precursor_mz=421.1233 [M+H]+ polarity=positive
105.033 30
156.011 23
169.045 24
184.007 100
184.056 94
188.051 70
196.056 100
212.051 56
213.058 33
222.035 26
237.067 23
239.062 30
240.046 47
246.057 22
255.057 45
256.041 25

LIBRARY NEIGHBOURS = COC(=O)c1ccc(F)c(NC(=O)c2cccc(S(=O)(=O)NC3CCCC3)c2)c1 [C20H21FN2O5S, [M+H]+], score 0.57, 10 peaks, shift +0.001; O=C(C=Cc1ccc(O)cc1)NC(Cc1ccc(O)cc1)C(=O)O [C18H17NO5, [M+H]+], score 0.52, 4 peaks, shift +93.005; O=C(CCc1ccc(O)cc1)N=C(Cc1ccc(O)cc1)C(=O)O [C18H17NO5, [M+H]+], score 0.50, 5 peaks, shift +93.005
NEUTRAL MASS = 420.1155
FORMULA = C20H21FN2O5S
RDBE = 11
SMILES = COC(=O)c1cc(NC(=O)c2cccc(S(=O)(=O)NC3CCCC3)c2)ccc1F
NAME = methyl 5-[3-(cyclopentylsulfamoyl)benzamido]-2-fluorobenzoate
INSTRUMENT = Bruker timsTOF Pro 2
COLLISION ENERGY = 60 eV
CCS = 187.2
